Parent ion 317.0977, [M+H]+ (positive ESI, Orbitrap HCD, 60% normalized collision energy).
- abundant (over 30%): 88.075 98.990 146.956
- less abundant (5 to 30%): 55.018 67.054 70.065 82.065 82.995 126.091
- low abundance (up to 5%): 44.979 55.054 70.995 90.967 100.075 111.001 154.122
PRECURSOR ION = C13H21N2O3S2+
DIAGNOSTIC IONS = 100.075 = methylene-morpholinium
FORMULA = C13H20N2O3S2
RDBE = 5
SMILES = O=S(=O)(NCC1(N2CCOCC2)CCC1)c1cccs1
